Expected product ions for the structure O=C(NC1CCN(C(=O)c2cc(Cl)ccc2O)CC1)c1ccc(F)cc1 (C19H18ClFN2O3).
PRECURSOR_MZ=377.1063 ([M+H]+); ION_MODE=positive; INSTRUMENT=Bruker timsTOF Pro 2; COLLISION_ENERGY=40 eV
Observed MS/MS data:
moz <- c(223.125, 206.099, 154.990, 126.995, 123.024, 99.000, 95.030, 84.081)
rel <- c(19, 6, 100, 8, 97, 6, 9, 25)
ion <- c("C12H16FN2O+", "C12H13FNO+", "C7H4ClO2+", "C6H4ClO+", "C7H4FO+", "C5H4Cl+", "C6H4F+", "C5H10N+")
Collision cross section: 188.5
